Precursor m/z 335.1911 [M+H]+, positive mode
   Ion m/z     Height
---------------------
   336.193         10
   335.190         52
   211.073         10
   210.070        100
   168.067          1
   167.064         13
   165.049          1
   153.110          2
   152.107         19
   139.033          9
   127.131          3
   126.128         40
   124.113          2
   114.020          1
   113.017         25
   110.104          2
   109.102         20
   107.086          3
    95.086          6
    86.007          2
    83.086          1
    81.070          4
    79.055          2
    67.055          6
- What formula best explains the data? C17H26N4OS
- Connectivity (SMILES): O=C(NC1CCN(c2nccs2)CC1)N1CC2CCCCC2C1
- Instrument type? Bruker timsTOF Pro 2
- Which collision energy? stepped 20/40/60 eV
